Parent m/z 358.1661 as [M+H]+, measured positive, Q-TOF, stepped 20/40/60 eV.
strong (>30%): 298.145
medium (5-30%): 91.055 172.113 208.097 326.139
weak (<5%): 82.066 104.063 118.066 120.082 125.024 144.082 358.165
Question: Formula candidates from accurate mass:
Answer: C20H23NO5 (+3.4 ppm), C20H24ClN3O (-5.5 ppm), C10H25Cl2N9O (+8.2 ppm); 54 CHNOPSFCl formulas within 10 ppm
Question: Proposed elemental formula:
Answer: C20H23NO5
Question: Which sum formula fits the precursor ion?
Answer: C20H24NO5+
Question: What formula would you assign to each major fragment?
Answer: 326.139 C19H20NO4+; 298.145 C18H20NO3+; 208.097 C11H14NO3+; 172.113 C12H14N+; 91.055 C7H7+
Question: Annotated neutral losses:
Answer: CH4O (methanol) to 326.139
Question: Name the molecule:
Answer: 2-{[1-(2-methoxy-2-phenylacetyl)piperidin-4-yl]methyl}furan-3-carboxylic acid
Question: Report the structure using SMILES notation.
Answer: COC(C(=O)N1CCC(Cc2occc2C(=O)O)CC1)c1ccccc1
